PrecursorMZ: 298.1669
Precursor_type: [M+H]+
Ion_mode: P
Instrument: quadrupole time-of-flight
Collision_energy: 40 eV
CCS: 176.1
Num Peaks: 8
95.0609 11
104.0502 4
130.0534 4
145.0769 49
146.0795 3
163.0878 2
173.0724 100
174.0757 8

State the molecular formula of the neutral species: C16H19N5O
Give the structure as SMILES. Cc1nc2cc(C(=O)N(C)Cc3nccn3C)ccc2n1C
